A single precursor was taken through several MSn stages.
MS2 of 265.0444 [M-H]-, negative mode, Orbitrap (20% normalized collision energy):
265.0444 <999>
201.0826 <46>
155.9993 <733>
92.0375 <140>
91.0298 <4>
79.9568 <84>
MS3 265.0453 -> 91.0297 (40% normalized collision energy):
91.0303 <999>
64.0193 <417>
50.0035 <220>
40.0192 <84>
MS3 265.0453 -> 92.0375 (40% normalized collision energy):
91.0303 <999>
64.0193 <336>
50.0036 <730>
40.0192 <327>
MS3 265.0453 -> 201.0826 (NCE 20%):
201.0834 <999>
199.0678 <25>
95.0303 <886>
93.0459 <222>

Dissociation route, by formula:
C12H10FN2O2S- -(C7H7FO2S)-> C5H3N2-
C12H10FN2O2S- -(C7H6FO2S)-> C5H4N2-
Neutral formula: C12H11FN2O2S
What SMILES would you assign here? O=S(=O)(Cc1ccc(F)cc1)Nc1cccnc1
What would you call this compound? 1-(4-fluorophenyl)-N-(pyridin-3-yl)methanesulfonamide
